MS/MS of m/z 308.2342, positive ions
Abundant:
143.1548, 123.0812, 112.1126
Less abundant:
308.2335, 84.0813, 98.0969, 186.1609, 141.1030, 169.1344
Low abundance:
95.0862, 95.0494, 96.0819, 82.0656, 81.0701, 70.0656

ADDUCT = [M+H]+
FORMULA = C17H29N3O2
FRAGMENTS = 143.1548 C8H19N2+, 123.0812 C8H11O+, 112.1126 C7H14N+, 98.0969 C6H12N+, 84.0813 C5H10N+
SMILES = Cc1cc(C(C)NC(=O)N(C)CC2(N(C)C)CCC2)c(C)o1
NAME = 3-{[1-(dimethylamino)cyclobutyl]methyl}-1-[1-(2,5-dimethylfuran-3-yl)ethyl]-3-methylurea
INSTRUMENT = Bruker timsTOF Pro 2
COLLISION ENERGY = stepped 20/40/60 eV
CCS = 178.8
